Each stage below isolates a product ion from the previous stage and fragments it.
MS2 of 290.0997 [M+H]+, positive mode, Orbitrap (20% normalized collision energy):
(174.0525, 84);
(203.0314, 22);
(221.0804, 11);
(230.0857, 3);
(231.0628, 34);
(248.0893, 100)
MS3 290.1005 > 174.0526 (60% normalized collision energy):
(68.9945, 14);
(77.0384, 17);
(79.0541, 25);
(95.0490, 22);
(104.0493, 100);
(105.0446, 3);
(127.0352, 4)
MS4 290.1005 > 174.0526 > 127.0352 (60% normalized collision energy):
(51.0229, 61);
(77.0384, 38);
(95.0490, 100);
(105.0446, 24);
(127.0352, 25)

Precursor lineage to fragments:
C13H15F3NO3+ -(C5H8O3)-> C8H7F3N+ -(CH2FN)-> C7H5F2+
FORMULA	C13H14F3NO3
SMILES	CCOC(=O)C(NC(C)=O)(c1ccccc1)C(F)(F)F
